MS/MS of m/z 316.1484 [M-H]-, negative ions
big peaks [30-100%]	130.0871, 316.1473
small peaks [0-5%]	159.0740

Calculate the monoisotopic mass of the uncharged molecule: 317.1551. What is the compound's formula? C14H21F2N3O3. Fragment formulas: 130.0871 C6H12NO2-. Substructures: carboxylic acid; amide; pyrazole. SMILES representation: n1(C(F)F)nc(C)c(CC(=O)NC(C)(CCC)C(=O)O)c1C. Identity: 2-{2-[1-(difluoromethyl)-3,5-dimethyl-1H-pyrazol-4-yl]acetamido}-2-methylpentanoic acid. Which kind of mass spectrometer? Bruker timsTOF Pro 2. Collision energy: 20 eV. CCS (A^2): 173.8.
